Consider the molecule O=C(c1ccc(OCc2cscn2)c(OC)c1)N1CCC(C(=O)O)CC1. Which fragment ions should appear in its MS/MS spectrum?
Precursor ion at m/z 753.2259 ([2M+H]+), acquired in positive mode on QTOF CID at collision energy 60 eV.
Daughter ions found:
#|m/z|Rel. Int.|label
1|98.0062|0.13|C4H4NS+
2|110.0581|0.05|C6H8NO+
3|128.0729|0.09|
4|149.0239|0.05|C8H5O3+
5|151.0383|0.06|C8H7O3+
6|151.0432|0.08|
7|227.0834|0.03|
8|248.0387|1.00|C12H10NO3S+
9|280.1158|0.04|
CCS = 263.5
